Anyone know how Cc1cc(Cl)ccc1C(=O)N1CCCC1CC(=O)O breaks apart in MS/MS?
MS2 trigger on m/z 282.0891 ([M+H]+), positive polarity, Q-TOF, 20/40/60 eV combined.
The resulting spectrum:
mz = 89.0393; rel = 76; assignment = C7H5+
mz = 99.0003; rel = 40
mz = 125.0163; rel = 432; assignment = C7H6Cl+
mz = 153.0112; rel = 999; assignment = C8H6ClO+
mz = 222.0685; rel = 65; assignment = C12H13ClNO+
mz = 264.0799; rel = 48; assignment = C14H15ClNO2+
CCS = 161.1
